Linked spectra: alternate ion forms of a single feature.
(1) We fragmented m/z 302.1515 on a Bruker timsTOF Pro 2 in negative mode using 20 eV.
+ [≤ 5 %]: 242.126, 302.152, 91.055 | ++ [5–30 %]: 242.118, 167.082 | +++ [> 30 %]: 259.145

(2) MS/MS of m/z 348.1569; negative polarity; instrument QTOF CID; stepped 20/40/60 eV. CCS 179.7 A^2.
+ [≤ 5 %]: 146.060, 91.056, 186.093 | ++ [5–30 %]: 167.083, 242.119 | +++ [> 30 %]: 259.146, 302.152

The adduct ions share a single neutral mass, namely 303.1588 from 302.1515 as [M-H]-, 303.1587 from 348.1569 as [M+HCOO]-.
Composition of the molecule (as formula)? C16H21N3O3. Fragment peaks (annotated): from the [M+HCOO]- precursor, 302.152 C16H20N3O3-; 259.146 C15H19N2O2-; 242.119 C15H16NO2-; 167.083 C8H11N2O2-; 146.060 C9H8NO-. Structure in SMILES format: NC(=O)NC(Cc1ccccc1)C(=O)NC1CC2CCC1O2. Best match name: 2-(carbamoylamino)-N-{7-oxabicyclo[2.2.1]heptan-2-yl}-3-phenylpropanamide.
